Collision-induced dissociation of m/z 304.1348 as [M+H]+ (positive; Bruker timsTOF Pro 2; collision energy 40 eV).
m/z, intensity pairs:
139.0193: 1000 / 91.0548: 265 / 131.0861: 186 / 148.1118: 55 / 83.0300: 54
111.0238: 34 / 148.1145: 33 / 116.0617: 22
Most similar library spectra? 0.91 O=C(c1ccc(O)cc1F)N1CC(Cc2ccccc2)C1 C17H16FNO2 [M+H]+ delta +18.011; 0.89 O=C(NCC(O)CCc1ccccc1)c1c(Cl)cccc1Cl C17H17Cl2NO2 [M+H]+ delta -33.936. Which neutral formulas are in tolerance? C17H18FNO3 (+1.5 ppm), C15H20F3NS (+2.2 ppm), C12H19ClFN5O (+4.3 ppm), C12H18F5NO2 (+5.8 ppm), C11H23ClFNO5 (+8.7 ppm); 35 CHNOPSFCl formulas within 10 ppm. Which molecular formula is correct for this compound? C17H18FNO3. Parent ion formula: C17H19FNO3+. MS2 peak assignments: 148.1118 C10H14N+, 139.0193 C7H4FO2+, 111.0238 C6H4FO+, 91.0548 C7H7+, 83.0300 C5H4F+. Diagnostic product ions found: 91.0548 = benzyl/tropylium. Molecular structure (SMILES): CC(NC(=O)c1ccc(O)cc1F)C(O)Cc1ccccc1.
